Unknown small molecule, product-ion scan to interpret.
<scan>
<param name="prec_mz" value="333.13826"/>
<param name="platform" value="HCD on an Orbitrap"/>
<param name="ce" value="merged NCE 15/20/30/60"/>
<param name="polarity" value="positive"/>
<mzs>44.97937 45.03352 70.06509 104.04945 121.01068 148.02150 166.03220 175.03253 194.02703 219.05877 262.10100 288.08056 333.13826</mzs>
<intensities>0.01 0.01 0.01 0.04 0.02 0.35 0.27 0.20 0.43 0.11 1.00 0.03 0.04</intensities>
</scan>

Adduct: [M+H]+
Computed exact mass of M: 332.1307
Can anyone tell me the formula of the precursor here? C16H21N4O2S+
Top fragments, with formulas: 262.10100 C13H16N3OS+, 175.03253 C9H7N2S+, 148.02150 C8H6NS+
Write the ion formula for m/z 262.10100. C13H16N3OS+
The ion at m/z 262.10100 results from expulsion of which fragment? C3H5NO
Formula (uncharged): C16H20N4O2S
RDBE: 9
Groups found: amide, urea, benzene ring, piperazine
Proposed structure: CCNC(=O)N1CCN(C(=O)c2nsc3ccc(C)cc23)CC1
